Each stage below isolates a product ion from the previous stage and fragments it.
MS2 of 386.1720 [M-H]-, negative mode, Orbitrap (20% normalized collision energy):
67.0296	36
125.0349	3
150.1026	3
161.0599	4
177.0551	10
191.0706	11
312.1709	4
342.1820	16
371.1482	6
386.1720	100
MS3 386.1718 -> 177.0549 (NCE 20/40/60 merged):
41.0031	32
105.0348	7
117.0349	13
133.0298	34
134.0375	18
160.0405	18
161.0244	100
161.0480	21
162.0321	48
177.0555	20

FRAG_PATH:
C20H24N3O5- -(C10H15N3O2)-> C10H9O3-
Formula	C20H25N3O5
Smiles	COc1cccc(CCC(=O)N2CCC(n3cc(C(=O)O)cn3)CC2)c1OC
